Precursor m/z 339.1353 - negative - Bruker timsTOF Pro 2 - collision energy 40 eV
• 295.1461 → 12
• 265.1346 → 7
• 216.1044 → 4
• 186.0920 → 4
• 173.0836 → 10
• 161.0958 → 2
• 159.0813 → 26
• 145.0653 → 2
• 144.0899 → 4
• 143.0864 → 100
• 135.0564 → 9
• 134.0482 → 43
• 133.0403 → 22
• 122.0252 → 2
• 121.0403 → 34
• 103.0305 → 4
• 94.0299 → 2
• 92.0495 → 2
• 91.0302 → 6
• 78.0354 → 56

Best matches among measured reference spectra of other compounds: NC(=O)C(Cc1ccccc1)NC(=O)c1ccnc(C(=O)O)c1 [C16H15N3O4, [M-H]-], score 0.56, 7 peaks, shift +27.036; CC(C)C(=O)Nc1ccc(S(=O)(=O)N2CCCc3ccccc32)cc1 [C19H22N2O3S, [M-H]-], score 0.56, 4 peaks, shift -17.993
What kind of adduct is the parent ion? [M-H]-
Predicted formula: C19H20N2O4
Key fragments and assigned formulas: 295.1461 C18H19N2O2-, 159.0813 C11H11O-, 143.0864 C11H11-, 135.0564 C7H7N2O-, 134.0482 C7H6N2O-, 133.0403 C7H5N2O-, 121.0403 C6H5N2O-, 78.0354 C5H4N-
Output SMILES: COc1ccc2c(c1)CCCC2CNC(=O)c1cccc(C(=O)O)n1
